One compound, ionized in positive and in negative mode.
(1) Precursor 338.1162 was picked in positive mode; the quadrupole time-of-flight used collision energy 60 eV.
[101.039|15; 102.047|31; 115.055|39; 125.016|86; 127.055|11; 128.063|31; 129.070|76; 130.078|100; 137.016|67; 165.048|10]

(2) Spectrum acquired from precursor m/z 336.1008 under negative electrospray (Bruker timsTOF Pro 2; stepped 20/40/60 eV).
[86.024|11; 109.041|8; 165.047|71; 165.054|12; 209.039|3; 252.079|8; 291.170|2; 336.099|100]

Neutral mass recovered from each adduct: 337.1089 from 338.1162 as [M+H]+, 337.1081 from 336.1008 as [M-H]-.
Best-fit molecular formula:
C17H20ClNO4
Main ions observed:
from the [M+H]+ precursor, 137.016 C8H6Cl+, 130.078 C10H10+, 129.070 C10H9+, 125.016 C7H6Cl+, 115.055 C9H7+
Top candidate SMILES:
O=C(O)CC1CN(C(=O)C2(c3cccc(Cl)c3)CCC2)CCO1
